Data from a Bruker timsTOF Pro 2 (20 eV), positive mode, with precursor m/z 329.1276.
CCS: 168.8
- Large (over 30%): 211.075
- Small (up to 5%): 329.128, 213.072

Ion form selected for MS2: [M+H]+
MolecularFormula: C16H17ClN6
Compound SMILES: Nc1ncnc(N2CCCC2Cn2cnc3ccccc32)c1Cl
Title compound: 6-{2-[(1H-1,3-benzodiazol-1-yl)methyl]pyrrolidin-1-yl}-5-chloropyrimidin-4-amine
